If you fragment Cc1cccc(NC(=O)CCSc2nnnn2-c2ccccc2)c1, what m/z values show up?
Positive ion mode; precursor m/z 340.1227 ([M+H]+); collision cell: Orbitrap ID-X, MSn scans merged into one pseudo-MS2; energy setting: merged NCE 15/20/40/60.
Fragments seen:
55.0177 45 C3H3O+
58.9948 15 C2H3S+
91.0541 12 C7H7+
93.0572 51 C6H7N+
108.0805 66 C7H10N+
118.0524 10
120.0805 28 C8H10N+
144.0805 10 C10H10N+
151.0323 44
162.0912 100 C10H12NO+
194.0632 14 C10H12NOS+
233.0492 31 C10H9N4OS+
